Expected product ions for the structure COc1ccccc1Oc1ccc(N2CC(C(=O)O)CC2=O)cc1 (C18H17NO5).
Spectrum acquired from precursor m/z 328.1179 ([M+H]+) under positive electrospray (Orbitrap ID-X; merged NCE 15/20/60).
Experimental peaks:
intense: 328.118 [C18H18NO5+],123.044 [C7H7O2+],95.049 [C6H7O+] | moderate: 228.102 [C14H14NO2+],106.065 [C7H8N+],77.038 [C6H5+],67.054 [C5H7+]
